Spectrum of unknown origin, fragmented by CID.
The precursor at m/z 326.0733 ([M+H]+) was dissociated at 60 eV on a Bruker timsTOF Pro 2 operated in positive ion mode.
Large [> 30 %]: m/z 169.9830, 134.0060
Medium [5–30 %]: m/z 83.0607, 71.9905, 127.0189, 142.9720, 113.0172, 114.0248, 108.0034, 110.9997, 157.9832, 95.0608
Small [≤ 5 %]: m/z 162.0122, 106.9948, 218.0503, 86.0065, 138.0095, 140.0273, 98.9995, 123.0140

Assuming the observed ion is [M+H]+, M is 326.0733 - 1.0073 = 325.0660 Da.
Elemental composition C14H16ClN3O2S (+2.6 ppm, RDBE 8), picked from 82 formulas within 10 ppm.
Explained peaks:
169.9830 C7H5ClNS+, loss of C7H12N2O2
157.9832 C6H5ClNS+, loss of C8H12N2O2
142.9720 C6H4ClS+, loss of C8H13N3O2
114.0248 C4H6N2S+, loss of C10H11ClNO2
113.0172 C4H5N2S+, loss of C10H12ClNO2
110.9997 C6H4Cl+, loss of C8H13N3O2S
108.0034 C6H4S+, loss of C8H13ClN3O2
106.9948 C6H3S+, loss of C8H14ClN3O2
83.0607 C4H7N2+, loss of C10H10ClNO2S
Substructure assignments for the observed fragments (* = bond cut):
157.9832 *Nc1cc(Cl)ccc1S*
142.9720 *Sc1ccc(Cl)cc1*
114.0248 *Sc1nccn1C
113.0172 *Sc1nccn1C
We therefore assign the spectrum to CCOCC(=O)Nc1cc(Cl)ccc1Sc1nccn1C, a compound of formula C14H16ClN3O2S.
